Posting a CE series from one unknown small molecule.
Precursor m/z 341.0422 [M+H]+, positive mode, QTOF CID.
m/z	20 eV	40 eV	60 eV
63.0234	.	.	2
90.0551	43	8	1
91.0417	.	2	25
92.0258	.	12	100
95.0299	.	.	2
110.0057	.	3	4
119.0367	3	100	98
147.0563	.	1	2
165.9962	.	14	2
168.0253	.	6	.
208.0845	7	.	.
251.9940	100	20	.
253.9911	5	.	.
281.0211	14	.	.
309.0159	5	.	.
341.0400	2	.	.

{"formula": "C11H11F3N2O5S", "smiles": "COC(=O)CNC(=O)c1ccccc1NS(=O)(=O)C(F)(F)F"}
